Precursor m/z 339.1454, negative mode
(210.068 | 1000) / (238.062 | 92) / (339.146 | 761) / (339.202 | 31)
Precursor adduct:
[M-H]-
Exact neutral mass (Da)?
340.1535
Formula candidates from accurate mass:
C11H17FN10O2 (+2.0 ppm), C18H20N4O3 (-2.5 ppm), C17H25ClN2O3 (-7.9 ppm), C19H18F2N4 (+8.0 ppm), C11H22F2N6O2S (+9.9 ppm); 52 CHNOPSFCl formulas within 10 ppm
Which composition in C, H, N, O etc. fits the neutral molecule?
C18H20N4O3
Which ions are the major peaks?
238.062 C13H8N3O2-, 210.068 C12H8N3O-
Proposed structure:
COCC1CN(C(=O)CN2Cc3c(cnn3-c3ccccc3)C2=O)C1
Identity:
5-{2-[3-(methoxymethyl)azetidin-1-yl]-2-oxoethyl}-1-phenyl-1H,4H,5H,6H-pyrrolo[3,4-c]pyrazol-4-one
Which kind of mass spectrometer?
Bruker timsTOF Pro 2
CE:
20 eV
Collision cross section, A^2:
185.2
